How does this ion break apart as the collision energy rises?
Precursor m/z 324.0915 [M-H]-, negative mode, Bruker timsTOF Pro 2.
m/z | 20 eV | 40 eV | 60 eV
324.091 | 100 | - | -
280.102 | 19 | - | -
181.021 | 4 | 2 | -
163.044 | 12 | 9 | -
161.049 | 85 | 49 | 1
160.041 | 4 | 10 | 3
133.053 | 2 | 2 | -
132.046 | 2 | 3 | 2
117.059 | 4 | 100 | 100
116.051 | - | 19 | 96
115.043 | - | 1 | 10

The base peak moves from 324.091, C15H18NO5S-, at the lowest energy to 117.059, C8H7N-, at the highest.
fragments	280.102 C14H18NO3S-, 163.044 C6H11O3S-, 161.049 C9H7NO2-, 160.041 C9H6NO2-, 117.059 C8H7N-, 116.051 C8H6N-, 115.043 C8H5N-
formula	C15H19NO5S
smiles	COC1(CS(=O)(=O)N2CCc3cc(C(=O)O)ccc32)CCC1
name	1-[(1-methoxycyclobutyl)methanesulfonyl]-2,3-dihydro-1H-indole-5-carboxylic acid
